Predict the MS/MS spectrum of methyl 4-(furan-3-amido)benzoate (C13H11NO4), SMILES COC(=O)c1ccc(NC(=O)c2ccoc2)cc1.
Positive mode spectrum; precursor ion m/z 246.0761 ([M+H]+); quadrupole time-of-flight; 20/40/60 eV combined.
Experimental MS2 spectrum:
Peak m/z      I(rel) (%)
---------------------------
72.994        3
95.013        100
170.060       56
214.053       38
246.074       6
